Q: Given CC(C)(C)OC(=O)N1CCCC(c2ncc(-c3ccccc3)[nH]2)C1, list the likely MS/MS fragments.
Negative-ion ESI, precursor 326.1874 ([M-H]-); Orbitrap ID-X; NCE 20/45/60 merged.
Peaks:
<pre>
[156.0685, 5]
[157.0763, 10]
[224.1185, 3]
[226.1346, 100]
[326.1865, 64]
</pre>
